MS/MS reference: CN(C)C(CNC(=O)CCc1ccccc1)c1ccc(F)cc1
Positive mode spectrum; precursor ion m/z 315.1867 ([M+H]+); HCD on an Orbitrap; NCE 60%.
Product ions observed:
high: 105.069 [C8H9+] 118.065 [C8H8N+] 138.071 [C8H9FN+]. mid: 91.054 [C7H7+]. low: 46.065 [C2H8N+] 79.054 [C6H7+] 103.054 [C8H7+].
